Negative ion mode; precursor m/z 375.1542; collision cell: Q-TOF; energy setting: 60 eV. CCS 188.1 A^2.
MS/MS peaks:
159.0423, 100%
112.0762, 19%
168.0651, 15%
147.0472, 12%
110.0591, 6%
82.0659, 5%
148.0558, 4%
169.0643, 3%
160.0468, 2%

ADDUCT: [M+HCOO]-
FORMULA: C16H21F3N2O2
GROUPS: alcohol, urea, benzene ring, trifluoromethyl
SMILES: Cc1cc(C(F)(F)F)ccc1CNC(=O)NC1CCC(CO)C1
